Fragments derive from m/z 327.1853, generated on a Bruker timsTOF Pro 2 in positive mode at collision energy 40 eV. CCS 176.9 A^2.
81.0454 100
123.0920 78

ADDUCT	[M+H]+
NEUTRAL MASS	326.1776
CANDIDATE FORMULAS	C15H26N4O2S (+1.2 ppm), C16H27N2O3P (+6.4 ppm), C15H23FN4O3 (+8.0 ppm), C11H22N10S (+9.4 ppm), C15H31FO2S2 (+9.4 ppm); 31 CHNOPSFCl formulas within 10 ppm
FORMULA	C15H26N4O2S
FRAGMENTS	123.0920 C7H11N2+, 81.0454 C4H5N2+
SMILES	CC(C)n1cc(CN2CCN(C3CCS(=O)(=O)C3)CC2)cn1
